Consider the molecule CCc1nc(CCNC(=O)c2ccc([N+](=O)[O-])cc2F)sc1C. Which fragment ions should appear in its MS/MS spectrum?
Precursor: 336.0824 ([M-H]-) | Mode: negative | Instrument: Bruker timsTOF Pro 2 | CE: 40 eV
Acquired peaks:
140.016	999
120.009	791
90.011	44
CCS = 182.3
